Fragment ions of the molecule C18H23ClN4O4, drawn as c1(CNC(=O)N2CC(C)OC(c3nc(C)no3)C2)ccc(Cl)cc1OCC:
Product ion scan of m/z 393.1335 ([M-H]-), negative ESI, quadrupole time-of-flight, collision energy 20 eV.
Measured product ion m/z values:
{125.0355, 100}(C5H5N2O2-) {138.0671, 12}(C6H8N3O-) {156.0217, 3}(C7H7ClNO-) {182.0934, 59}(C8H12N3O2-) {210.0318, 15}(C10H9ClNO2-) {267.0899, 15}(C13H16ClN2O2-) {393.1339, 5}(C18H22ClN4O4-)
